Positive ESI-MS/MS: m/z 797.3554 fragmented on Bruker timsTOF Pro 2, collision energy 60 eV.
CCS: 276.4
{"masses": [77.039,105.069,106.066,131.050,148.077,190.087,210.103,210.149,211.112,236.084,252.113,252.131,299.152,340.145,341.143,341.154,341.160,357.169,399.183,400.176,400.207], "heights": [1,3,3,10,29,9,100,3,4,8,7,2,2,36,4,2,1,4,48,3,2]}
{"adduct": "[2M+H]+", "neutral_mass": "398.1743", "formula": "C24H22N4O2", "smiles": "CC(=O)NC(CC(=O)Nc1cccc(-c2nc3ccccc3[nH]2)c1)c1ccccc1", "name": "N-[3-(1H-1,3-benzodiazol-2-yl)phenyl]-3-acetamido-3-phenylpropanamide"}
